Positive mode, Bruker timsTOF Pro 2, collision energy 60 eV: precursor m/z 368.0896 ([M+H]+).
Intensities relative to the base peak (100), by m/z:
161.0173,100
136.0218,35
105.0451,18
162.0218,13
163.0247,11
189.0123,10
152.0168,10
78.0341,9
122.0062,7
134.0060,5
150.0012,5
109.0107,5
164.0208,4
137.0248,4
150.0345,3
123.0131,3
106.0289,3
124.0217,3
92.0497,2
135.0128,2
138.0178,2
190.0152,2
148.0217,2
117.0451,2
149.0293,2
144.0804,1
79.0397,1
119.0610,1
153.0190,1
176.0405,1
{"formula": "C19H17N3OS2", "smiles": "CC1CSc2ccccc2N(C(=O)c2cnc(-c3ccccn3)s2)C1"}
